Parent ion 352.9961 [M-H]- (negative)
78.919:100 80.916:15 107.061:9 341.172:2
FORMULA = C14H15BrN2O2S
PRECURSOR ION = C14H14BrN2O2S-
SMILES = Cc1cc(Br)c(S(=O)(=O)Nc2ncccc2C)cc1C
INSTRUMENT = Bruker timsTOF Pro 2
COLLISION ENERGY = 60 eV
CCS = 170.6
